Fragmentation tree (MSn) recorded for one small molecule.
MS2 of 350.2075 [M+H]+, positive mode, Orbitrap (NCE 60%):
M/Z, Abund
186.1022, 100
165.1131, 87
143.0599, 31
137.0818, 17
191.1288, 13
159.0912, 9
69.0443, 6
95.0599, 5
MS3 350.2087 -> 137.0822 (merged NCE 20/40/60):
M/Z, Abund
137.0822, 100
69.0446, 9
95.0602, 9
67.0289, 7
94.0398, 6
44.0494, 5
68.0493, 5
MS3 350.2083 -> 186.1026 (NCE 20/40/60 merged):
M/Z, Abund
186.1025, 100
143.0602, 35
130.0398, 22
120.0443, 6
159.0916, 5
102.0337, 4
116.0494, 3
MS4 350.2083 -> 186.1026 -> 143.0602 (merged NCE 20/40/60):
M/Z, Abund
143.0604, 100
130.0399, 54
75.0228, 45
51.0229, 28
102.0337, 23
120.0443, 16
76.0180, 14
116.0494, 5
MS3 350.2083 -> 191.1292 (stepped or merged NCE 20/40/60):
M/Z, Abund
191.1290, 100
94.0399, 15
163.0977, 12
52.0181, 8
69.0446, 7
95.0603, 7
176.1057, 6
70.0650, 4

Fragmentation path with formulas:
C19H24N7+ -(C13H15N3)-> C6H9N4+
C19H24N7+ -(C8H12N4)-> C11H12N3+ -(C2H5N)-> C9H7N2+
C19H24N7+ -(C9H9N3)-> C10H15N4+
1. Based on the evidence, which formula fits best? C19H23N7
2. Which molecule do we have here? N-ethyl-2-[4-(3-methylquinoxalin-2-yl)piperazin-1-yl]pyrimidin-4-amine
3. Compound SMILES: CCNc1ccnc(N2CCN(c3nc4ccccc4nc3C)CC2)n1
